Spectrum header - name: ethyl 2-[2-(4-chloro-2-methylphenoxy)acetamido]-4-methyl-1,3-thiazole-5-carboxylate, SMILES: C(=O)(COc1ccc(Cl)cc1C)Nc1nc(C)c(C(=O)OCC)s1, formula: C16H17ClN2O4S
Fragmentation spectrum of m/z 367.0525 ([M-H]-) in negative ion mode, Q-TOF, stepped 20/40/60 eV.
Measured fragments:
strong (>30%): 141.011 [C7H6ClO-] 367.053 [C16H16ClN2O4S-]
medium (5-30%): 165.022 184.031 [C7H8N2O2S-] 186.023 225.034 [C9H9N2O3S-] 309.047 [C14H14ClN2O2S-]
weak (<5%): 105.033 [C7H5O-] 185.039 [C7H9N2O2S-]
Collision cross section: 192.8
